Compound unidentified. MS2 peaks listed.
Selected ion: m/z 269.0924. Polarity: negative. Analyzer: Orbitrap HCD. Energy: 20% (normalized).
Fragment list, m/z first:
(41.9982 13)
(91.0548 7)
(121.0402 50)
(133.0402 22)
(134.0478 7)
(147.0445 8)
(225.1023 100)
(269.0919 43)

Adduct [M-H]- -> M = 269.0924 + 1.0073 = 270.0997 Da
Note: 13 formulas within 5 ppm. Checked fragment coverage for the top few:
C9H15N6O2P +1.0 ppm, 52%
C15H14N2O3 -2.8 ppm, 100%
C8H11FN8O2 +2.9 ppm, 52%
C7H16ClFN6O2 -3.9 ppm, 62%
The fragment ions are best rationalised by C15H14N2O3 (delta -2.8 ppm, RDBE 10).
Fragment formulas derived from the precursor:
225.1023 C14H13N2O-, loss of carbon dioxide (CO2)
147.0445 C9H7O2-, loss of C6H6N2O
134.0478 C7H6N2O-, loss of C8H7O2
133.0402 C7H5N2O-, loss of C8H8O2
121.0402 C6H5N2O-, loss of C9H8O2
91.0548 C7H7-, loss of C8H6N2O3
41.9982 CNO-, loss of C14H13NO2; cyanate
Substructure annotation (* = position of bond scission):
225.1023 *C(Cc1ccccc1)NC(=O)c1cccnc1
147.0445 *C(Cc1ccccc1)C(=O)O
134.0478 *C(*)NC(=O)c1cccnc1
133.0402 *C(*)NC(=O)c1cccnc1
So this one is 3-phenyl-2-[(pyridin-3-yl)formamido]propanoic acid, C15H14N2O3, with SMILES O=C(NC(Cc1ccccc1)C(=O)O)c1cccnc1.
Positional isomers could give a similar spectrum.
